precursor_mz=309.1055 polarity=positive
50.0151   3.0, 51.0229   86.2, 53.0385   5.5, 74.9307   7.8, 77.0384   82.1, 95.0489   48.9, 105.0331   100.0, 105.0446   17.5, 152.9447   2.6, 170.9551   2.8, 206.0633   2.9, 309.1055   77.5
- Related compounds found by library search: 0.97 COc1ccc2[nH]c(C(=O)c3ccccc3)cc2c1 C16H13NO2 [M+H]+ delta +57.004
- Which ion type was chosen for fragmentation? [M+H]+
- Candidate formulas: C18H16N2OS (-0.4 ppm), C12H15F3N2O4 (-0.5 ppm), C15H14F2N2O3 (+3.2 ppm); 24 CHNOPSFCl formulas within 5 ppm
- What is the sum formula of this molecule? C18H16N2OS
- Assigned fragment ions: 105.0331 C7H5O+; 77.0384 C6H5+
- Any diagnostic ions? 105.0331 = benzoyl; 77.0384 = phenyl
- Putative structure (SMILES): S=c1n(C(=O)c2ccccc2)cc(C)n1-c1ccc(C)cc1
- MS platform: Orbitrap ID-X, MSn scans merged into one pseudo-MS2
- Collision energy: merged NCE 20/40/45/60
